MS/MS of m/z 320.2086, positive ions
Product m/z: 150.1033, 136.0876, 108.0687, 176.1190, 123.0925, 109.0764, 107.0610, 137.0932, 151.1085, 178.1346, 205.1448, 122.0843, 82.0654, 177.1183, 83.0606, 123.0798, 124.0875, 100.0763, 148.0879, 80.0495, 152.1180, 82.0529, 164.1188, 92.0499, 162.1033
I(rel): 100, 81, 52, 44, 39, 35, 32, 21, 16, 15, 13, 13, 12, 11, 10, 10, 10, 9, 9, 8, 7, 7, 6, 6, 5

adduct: [M+H]+
neutral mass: 319.2008
formula: C16H25N5O2
smiles: C1CN(C(=O)CN2CCN(c3cc(C)nc(C)n3)CC2)CCO1
name: 2-[4-(2,6-dimethylpyrimidin-4-yl)piperazin-1-yl]-1-(morpholin-4-yl)ethan-1-one
instrument: Bruker timsTOF Pro 2
collision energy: 60 eV
ccs: 185.9
